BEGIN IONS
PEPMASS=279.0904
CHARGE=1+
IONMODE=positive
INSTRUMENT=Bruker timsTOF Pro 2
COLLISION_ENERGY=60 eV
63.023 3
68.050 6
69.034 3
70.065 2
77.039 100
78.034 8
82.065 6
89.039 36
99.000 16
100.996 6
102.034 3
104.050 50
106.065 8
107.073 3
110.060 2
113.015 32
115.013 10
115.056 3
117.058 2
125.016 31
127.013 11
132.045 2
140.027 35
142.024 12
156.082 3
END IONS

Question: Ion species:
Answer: [M+H]+
Question: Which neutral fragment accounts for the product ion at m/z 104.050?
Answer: C7H10ClNO2
Question: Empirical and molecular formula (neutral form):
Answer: C14H15ClN2O2
Question: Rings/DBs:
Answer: 8
Question: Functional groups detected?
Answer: amide; benzene ring; aryl chloride
Question: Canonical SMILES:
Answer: Cc1ccc(NC(=O)Cc2c(C)noc2C)cc1Cl
Question: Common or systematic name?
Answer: N-(3-chloro-4-methylphenyl)-2-(3,5-dimethyl-1,2-oxazol-4-yl)acetamide
